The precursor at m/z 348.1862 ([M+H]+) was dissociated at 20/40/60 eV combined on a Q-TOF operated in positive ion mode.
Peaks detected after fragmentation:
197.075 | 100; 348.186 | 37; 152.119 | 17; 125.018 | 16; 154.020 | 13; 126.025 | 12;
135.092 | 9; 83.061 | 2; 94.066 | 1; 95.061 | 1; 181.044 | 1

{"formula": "C17H25N5OS", "smiles": "C(=O)(Nc1sc(C)nc1CC(C)C)N1CCCC1c1cnn(C)c1"}
